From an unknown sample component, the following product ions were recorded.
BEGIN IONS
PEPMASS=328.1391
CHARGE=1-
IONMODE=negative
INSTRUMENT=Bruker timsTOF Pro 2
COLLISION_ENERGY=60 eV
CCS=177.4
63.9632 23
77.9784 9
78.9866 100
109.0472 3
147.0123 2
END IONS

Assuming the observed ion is [M-H]-, M is 328.1391 + 1.0073 = 329.1464 Da.
Taking C16H24FNO3S from the 40 candidates at 10 ppm (+0.9 ppm error, RDBE 5).
Fragment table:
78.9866 CH3O2S-, loss of C15H20FNO
77.9784 CH2O2S-, loss of C15H21FNO
63.9632 O2S-, loss of C16H23FNO
Fragment-to-structure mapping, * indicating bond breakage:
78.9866 *CS(*)(=O)=O
77.9784 *CS(*)(=O)=O
Answer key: N-[1-(3-fluorophenyl)-2,2-dimethylpropyl]-2-(propane-2-sulfonyl)acetamide (C16H24FNO3S); SMILES CC(C)S(=O)(=O)CC(=O)NC(c1cccc(F)c1)C(C)(C)C
